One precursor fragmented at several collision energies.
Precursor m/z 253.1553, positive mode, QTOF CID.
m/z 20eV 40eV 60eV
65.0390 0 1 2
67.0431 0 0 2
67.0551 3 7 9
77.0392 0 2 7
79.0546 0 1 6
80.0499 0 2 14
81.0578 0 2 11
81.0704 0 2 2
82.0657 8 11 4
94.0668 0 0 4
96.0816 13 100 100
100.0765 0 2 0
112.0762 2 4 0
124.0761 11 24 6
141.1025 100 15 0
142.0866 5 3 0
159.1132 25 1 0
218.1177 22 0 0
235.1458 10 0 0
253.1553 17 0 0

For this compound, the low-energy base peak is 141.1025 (C7H13N2O+) and the high-energy base peak is 96.0816 (C6H10N+).
adduct	[M+H]+
fragments	235.1458 C13H19N2O2+; 218.1177 C13H16NO2+; 159.1132 C7H15N2O2+; 141.1025 C7H13N2O+; 124.0761 C7H10NO+; 96.0816 C6H10N+; 82.0657 C5H8N+; 81.0578 C5H7N+
formula	C13H20N2O3
name	2-[1-(cyclopent-3-ene-1-carbonyl)-3-hydroxypiperidin-3-yl]acetamide
smiles	NC(=O)CC1(O)CCCN(C(=O)C2CC=CC2)C1
